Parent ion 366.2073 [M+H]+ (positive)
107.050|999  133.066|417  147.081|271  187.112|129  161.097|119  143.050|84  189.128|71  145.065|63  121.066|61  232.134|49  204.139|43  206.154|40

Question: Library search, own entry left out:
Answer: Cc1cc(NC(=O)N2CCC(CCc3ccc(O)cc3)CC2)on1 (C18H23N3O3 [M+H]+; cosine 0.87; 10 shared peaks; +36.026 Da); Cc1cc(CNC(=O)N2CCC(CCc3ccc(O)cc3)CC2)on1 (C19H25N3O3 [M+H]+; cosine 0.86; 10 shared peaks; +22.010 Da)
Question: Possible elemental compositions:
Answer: C18H30F3NOS (0.0 ppm), C23H27NO3 (+2.5 ppm), C17H32ClNO5 (+8.6 ppm); 39 CHNOPSFCl formulas within 10 ppm
Question: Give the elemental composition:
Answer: C23H27NO3
Question: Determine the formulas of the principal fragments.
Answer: 187.112 C13H15O+; 161.097 C11H13O+; 147.081 C10H11O+; 133.066 C9H9O+; 107.050 C7H7O+
Question: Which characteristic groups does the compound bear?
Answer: amide; phenol; alcohol; benzene ring; piperidine
Question: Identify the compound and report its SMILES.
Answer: C1CN(C(=O)C2(O)Cc3ccccc3C2)CCC1CCc1ccc(O)cc1
Question: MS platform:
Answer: Bruker timsTOF Pro 2
Question: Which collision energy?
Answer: 40 eV
Question: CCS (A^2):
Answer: 193.5
